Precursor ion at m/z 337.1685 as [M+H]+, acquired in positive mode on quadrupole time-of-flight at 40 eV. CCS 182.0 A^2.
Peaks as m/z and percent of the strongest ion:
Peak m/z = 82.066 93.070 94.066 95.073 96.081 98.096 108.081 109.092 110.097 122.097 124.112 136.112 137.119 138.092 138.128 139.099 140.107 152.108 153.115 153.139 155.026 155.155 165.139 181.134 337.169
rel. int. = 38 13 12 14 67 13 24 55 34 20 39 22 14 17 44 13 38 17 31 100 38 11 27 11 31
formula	C18H25ClN2O2
smiles	C(=O)(COc1cc(Cl)ccc1C)N1CC2(CCNCC2)CC1C
